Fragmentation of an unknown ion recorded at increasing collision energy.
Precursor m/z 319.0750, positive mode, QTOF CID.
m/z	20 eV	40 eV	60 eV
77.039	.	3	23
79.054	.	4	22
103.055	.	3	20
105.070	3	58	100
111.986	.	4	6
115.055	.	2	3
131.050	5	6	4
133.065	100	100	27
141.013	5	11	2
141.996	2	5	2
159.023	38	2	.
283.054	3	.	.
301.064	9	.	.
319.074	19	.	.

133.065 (C9H9O+) rules the low-energy spectrum, and 105.070 (C8H9+) rules the high-energy one.
Adduct: [M+H]+
Fragments: 159.023 C5H7N2O2S+, 141.013 C5H5N2OS+, 133.065 C9H9O+, 105.070 C8H9+, 103.055 C8H7+, 79.054 C6H7+, 77.039 C6H5+
Formula: C15H14N2O4S
Smiles: O=C(O)c1csc(CNC(=O)C2CCOc3ccccc32)n1
